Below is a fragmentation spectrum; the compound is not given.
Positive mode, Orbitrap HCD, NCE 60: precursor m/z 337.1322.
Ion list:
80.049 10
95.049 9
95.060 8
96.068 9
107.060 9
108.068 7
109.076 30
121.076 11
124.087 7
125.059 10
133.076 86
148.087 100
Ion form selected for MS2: [M+H]+
Mass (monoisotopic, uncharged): 336.1256
Identify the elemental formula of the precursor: C15H21N4O3S+
Peak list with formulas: 148.087 C8H10N3+; 133.076 C8H9N2+; 121.076 C7H9N2+; 109.076 C6H9N2+; 107.060 C6H7N2+; 96.068 C5H8N2+; 95.049 C6H7O+; 80.049 C5H6N+
Write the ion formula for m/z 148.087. C8H10N3+
Single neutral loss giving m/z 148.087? C7H11NO3S
Which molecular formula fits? C15H20N4O3S
Ring/double-bond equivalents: 8
Which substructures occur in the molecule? methoxy; primary amine; sulfonamide; benzene ring; pyrrolidine; imidazole
What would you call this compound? rac-(3R,4S)-1-(3-methoxybenzenesulfonyl)-4-(1-methyl-1H-imidazol-4-yl)pyrrolidin-3-amine
Please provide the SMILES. c1cc(OC)cc(S(=O)(=O)N2CC(N)C(c3cn(C)cn3)C2)c1
